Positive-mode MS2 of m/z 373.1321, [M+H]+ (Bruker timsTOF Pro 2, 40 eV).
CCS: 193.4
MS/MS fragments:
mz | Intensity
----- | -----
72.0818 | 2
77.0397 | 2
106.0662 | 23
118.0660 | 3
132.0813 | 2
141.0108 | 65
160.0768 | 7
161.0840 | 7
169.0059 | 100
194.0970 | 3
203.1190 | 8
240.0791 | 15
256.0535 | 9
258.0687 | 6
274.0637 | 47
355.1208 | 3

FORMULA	C20H21ClN2O3
SMILES	CCN(Cc1ccc(C(=O)O)c(Cl)c1)C1CCN(c2ccccc2)C1=O
